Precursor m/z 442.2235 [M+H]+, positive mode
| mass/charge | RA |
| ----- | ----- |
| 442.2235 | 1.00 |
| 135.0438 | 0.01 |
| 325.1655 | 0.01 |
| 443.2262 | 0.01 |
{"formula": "C26H27N5O2", "class": "Organoheterocyclic compounds > Piperidines", "smiles": "COc1ccccc1C(=O)N1CCCC2(C1)Nc1cccnc1N=C2NCc1ccccc1", "instrument": "Orbitrap ID-X", "collision_energy": "NCE 20%"}
